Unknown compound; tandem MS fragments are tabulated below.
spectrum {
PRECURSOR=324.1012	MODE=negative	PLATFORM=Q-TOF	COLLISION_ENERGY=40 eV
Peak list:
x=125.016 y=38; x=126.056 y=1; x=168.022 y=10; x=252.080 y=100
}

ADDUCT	[M-H]-
NEUTRAL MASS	325.1081
PRECURSOR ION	C16H19ClNO4-
FRAGMENTS	252.080 C13H15ClNO2-; 168.022 C8H7ClNO-; 125.016 C7H6Cl-
FORMULA	C16H20ClNO4
RDBE	7
GROUPS	carboxylic acid, amide, benzene ring, aryl chloride
SMILES	Cc1c(Cl)cccc1C(=O)N(CCC(=O)O)CC1CCCO1
